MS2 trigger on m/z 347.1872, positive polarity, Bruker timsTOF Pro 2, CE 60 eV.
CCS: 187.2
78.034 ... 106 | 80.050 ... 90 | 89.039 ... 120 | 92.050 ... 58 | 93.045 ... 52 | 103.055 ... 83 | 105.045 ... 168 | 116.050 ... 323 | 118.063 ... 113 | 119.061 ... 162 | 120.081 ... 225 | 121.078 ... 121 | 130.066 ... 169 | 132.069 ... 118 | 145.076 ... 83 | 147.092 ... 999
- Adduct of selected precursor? [M+H]+
- Enter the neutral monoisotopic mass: 346.1794
- Based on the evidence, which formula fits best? C21H22N4O
- What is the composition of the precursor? C21H23N4O+
- Resolved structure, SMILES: C=CCN(Cc1cccc(C#N)c1)C(=O)c1cc(N2CCCC2)ccn1
